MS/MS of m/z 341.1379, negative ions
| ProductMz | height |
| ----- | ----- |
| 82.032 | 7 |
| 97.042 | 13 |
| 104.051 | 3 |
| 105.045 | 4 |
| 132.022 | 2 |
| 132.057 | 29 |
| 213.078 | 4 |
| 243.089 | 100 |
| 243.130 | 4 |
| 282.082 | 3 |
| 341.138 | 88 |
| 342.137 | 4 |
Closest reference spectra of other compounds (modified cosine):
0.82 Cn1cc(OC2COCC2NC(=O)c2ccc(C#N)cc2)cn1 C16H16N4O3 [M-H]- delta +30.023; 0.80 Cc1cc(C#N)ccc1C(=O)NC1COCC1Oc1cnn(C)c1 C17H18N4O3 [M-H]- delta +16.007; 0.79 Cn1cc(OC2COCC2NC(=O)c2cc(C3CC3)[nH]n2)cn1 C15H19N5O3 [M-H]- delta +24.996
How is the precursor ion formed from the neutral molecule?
[M-H]-
Enter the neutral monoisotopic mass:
342.1440
State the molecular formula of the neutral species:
C16H18N6O3
Identify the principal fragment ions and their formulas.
243.089 C12H11N4O2-, 213.078 C11H9N4O-, 132.057 C7H6N3-, 105.045 C6H5N2-, 97.042 C4H5N2O-, 82.032 C4H4NO-
Loss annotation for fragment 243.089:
C4H6N2O
What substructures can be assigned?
amide, pyrazole, pyrimidine
Elucidated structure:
c1(C)ccn2ncc(C(=O)NC3COCC3Oc3cnn(C)c3)c2n1
Which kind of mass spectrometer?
Bruker timsTOF Pro 2
Collision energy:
20/40/60 eV combined
CCS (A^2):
173.9
